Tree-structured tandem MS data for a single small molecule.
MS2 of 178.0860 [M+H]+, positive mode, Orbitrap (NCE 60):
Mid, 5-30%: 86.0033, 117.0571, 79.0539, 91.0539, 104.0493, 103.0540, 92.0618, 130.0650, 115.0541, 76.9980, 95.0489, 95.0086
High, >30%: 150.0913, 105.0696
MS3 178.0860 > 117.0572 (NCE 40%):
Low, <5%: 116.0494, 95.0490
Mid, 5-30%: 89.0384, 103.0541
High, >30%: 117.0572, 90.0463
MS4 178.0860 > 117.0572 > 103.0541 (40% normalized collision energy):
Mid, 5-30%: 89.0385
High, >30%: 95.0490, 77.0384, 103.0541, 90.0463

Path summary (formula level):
C10H12NO2+ -(C2H5O2)-> C8H7N+ -(N)-> C8H7+
Question: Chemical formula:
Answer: C10H11NO2
Question: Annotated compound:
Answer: 5,6,7,8-tetrahydroisoquinoline-3-carboxylic acid
Question: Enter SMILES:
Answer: O=C(O)c1cc2c(cn1)CCCC2
